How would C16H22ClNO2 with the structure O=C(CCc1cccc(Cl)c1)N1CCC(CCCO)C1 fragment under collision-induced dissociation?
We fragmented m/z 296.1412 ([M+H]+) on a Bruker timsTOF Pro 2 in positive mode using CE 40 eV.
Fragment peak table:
Tall: [103.0552 125.0163 130.1235 139.0316]
Medium: [95.0864 112.0764 112.1130 113.0971]
Ion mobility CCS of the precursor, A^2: 252.8
